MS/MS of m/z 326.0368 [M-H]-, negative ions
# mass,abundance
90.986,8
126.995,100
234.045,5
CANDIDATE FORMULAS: C12H14N3O4PS (-0.6 ppm), C16H10ClF4N (+0.9 ppm), C13H14ClN3O3S (-1.1 ppm), C10H12ClF2N3O5 (+2.2 ppm), C9H15ClF4NO3P (+8.1 ppm); 89 CHNOPSFCl formulas within 10 ppm
FORMULA: C13H14ClN3O3S
PRECURSOR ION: C13H13ClN3O3S-
FRAGMENTS: 234.045 C11H9ClN3O-; 126.995 C6H4ClO-; 90.986 C2H3O2S-
SMILES: S1(=O)(=O)CCc2nnc(COc3ccc(Cl)cc3)n2CC1
INSTRUMENT: Bruker timsTOF Pro 2
COLLISION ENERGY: 40 eV
CCS: 183.8
